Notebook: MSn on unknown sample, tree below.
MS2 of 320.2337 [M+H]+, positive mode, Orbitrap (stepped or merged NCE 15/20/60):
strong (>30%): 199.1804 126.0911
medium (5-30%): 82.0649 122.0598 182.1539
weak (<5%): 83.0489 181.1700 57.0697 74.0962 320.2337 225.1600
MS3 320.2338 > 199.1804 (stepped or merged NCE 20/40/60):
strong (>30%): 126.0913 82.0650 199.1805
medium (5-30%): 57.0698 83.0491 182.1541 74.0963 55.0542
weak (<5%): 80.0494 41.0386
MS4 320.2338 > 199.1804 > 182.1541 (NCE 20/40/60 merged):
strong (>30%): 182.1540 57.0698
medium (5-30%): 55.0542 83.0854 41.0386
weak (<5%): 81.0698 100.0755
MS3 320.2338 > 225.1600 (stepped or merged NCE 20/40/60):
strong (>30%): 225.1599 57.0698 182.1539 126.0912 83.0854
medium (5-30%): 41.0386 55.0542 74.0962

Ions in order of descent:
C18H30N3O2+ -(C7H7NO)-> C11H23N2O+ -(H3N)-> C11H20NO+
C18H30N3O2+ -(C6H9N)-> C12H21N2O2+
1. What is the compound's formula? C18H29N3O2
2. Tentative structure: CCCCNC(=O)CC1CCN(C(=O)c2[nH]c(C)cc2C)CC1
